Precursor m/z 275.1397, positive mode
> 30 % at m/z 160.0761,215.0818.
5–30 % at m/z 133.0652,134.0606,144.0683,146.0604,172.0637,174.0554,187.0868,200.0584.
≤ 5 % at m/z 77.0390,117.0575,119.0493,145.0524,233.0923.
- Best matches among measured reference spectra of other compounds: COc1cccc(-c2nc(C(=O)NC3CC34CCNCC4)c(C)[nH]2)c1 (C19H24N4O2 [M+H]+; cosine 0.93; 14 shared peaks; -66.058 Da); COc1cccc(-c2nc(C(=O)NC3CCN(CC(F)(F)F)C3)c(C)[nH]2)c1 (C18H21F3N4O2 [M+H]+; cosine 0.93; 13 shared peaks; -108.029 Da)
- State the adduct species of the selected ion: [M+H]+
- Computed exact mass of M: 274.1317
- Possible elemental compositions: C7H20ClFN6O2 (+1.4 ppm), C15H18N2O3 (+2.5 ppm), C13H23O4P (-3.5 ppm), C11H22F3O2P (+5.4 ppm); 19 CHNOPSFCl formulas within 10 ppm
- Empirical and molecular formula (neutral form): C15H18N2O3
- Can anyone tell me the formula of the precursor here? C15H19N2O3+
- Main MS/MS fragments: 233.0923 C12H13N2O3+; 215.0818 C12H11N2O2+; 200.0584 C11H8N2O2+; 187.0868 C11H11N2O+; 172.0637 C10H8N2O+; 144.0683 C9H8N2+
- Neutral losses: C3H6 (propene) to 233.0923
- SMILES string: CCCOC(=O)c1nc(-c2cccc(OC)c2)[nH]c1C
- Which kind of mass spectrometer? Bruker timsTOF Pro 2
- Energy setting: 40 eV
